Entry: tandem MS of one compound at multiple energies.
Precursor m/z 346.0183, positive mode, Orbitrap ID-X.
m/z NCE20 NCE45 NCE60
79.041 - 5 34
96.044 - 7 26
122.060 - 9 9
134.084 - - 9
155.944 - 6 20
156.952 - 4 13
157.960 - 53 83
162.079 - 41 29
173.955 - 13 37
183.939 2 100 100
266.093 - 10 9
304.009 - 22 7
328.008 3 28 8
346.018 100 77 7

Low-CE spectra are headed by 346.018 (C15H13BrN3O2+); high-CE spectra are headed by 183.939 (C6H3BrNO+).
Which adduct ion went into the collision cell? [M+H]+
Fragmentation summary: 328.008 C15H11BrN3O+; 304.009 C13H11BrN3O+; 183.939 C6H3BrNO+; 162.079 C9H10N2O+; 157.960 C5H5BrN+; 156.952 C5H4BrN+; 155.944 C5H3BrN+; 79.041 C5H5N+
What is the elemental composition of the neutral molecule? C15H12BrN3O2
Any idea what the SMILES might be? O=C1CCc2cc(NC(=O)c3cncc(Br)c3)ccc2N1
Name: 5-BROMO-N-(2-OXO-1,2,3,4-TETRAHYDROQUINOLIN-6-YL)PYRIDINE-3-CARBOXAMIDE
